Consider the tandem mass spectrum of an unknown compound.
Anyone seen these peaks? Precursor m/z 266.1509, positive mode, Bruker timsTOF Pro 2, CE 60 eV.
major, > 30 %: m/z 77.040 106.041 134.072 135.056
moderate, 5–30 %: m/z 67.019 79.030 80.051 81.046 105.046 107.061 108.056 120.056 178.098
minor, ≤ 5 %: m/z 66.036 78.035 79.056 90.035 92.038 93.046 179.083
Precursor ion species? [M+H]+. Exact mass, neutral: 265.1426. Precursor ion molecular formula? C13H20N3O3+. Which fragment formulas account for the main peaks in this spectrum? 135.056 C7H7N2O+, 134.072 C7H8N3+, 106.041 C5H4N3+. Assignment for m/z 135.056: C7H7N2O+. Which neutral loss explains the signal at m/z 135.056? C6H13NO2. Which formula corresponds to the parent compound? C13H19N3O3. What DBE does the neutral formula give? 6. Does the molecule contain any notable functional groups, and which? amide, pyrazole. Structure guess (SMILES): CC1Cc2c(C(=O)NC3(C)COC3)n[nH]c2C(C)O1.
